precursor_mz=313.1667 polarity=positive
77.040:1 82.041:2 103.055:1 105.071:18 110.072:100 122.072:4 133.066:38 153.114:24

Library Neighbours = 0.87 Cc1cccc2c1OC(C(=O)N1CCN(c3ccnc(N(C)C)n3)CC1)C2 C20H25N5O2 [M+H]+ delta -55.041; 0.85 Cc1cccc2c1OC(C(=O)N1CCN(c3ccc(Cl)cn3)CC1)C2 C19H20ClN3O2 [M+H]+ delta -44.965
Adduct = [M+H]+
Formula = C17H20N4O2
Fragments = 153.114 C7H13N4+, 133.066 C9H9O+, 122.072 C6H8N3+, 110.072 C5H8N3+, 105.071 C8H9+
Smiles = CN(Cc1nnc2n1CCC2)C(=O)C1CCOc2ccccc21
Instrument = Bruker timsTOF Pro 2
Collision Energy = 40 eV
Ccs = 171.7
